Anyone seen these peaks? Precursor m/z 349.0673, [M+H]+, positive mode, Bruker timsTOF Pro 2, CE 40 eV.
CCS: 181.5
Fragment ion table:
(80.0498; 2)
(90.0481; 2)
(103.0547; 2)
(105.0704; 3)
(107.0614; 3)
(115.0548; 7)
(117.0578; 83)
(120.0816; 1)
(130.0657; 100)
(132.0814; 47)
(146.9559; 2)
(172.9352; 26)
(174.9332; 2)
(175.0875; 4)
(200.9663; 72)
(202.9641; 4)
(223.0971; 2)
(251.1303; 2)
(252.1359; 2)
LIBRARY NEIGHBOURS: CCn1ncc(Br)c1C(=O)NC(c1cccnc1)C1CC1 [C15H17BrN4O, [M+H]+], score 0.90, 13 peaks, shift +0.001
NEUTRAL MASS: 348.0586
FORMULA: C15H17BrN4O
FRAGMENTS: 200.9663 C6H6BrN2O+; 172.9352 C4H2BrN2O+; 132.0814 C9H10N+; 130.0657 C9H8N+; 117.0578 C8H7N+
RDBE: 9
SMILES: CCn1cc(Br)c(C(=O)NC(c2cccnc2)C2CC2)n1
